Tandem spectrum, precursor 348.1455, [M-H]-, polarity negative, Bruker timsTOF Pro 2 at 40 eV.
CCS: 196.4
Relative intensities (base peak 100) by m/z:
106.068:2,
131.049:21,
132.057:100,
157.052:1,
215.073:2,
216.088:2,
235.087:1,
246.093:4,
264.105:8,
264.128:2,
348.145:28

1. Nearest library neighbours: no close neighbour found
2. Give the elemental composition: C19H19N5O2
3. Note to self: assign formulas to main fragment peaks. 132.057 C7H6N3-, 131.049 C9H7O-
4. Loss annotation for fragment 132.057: C12H12N2O2
5. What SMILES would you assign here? Cc1nc2cc(C(=O)Nc3cc(C(=O)NC4CC4)ccc3C)cnc2[nH]1
